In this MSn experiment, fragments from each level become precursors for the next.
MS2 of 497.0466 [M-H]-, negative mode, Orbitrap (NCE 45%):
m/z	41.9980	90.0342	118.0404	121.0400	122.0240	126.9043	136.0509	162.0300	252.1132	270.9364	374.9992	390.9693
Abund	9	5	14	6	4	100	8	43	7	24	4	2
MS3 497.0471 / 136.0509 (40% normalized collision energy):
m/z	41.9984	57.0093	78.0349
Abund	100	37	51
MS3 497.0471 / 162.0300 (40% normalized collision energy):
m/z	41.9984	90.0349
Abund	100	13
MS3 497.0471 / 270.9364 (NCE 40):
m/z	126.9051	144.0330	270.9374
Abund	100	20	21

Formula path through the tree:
C22H18IN4O2-, minus C16H12INO gives C6H6N3O-
C22H18IN4O2-, minus C15H14IN gives C7H4N3O2-
C22H18IN4O2-, minus C14H14N2O gives C8H4IN2O-
Formula	C22H19IN4O2
Smiles	Cc1ccc(C2Nc3ccc(I)cc3C(=O)N2NC(=O)c2ccncc2)c(C)c1
